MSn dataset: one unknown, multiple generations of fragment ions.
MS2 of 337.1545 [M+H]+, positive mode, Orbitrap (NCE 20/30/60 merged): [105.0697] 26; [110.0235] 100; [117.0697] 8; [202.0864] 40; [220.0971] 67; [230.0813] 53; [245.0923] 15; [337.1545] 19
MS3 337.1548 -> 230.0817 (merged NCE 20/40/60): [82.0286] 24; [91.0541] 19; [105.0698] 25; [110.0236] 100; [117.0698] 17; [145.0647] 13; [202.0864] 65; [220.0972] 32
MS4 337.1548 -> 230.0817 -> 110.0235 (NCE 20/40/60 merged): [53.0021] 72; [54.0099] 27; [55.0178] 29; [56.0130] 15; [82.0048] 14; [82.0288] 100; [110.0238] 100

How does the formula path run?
C20H21N2O3+ -(C7H9N)-> C13H12NO3+ -(C8H8O)-> C5H4NO2+
1. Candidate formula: C20H20N2O3
2. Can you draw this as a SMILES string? Cc1cccc(NC(=O)CN2C(=O)C3C4C=CC(C5CC45)C3C2=O)c1
3. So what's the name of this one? 2-(1,3-dioxooctahydro-4,6-ethenocyclopropa[f]isoindol-2(1H)-yl)-N-(3-methylphenyl)acetamide
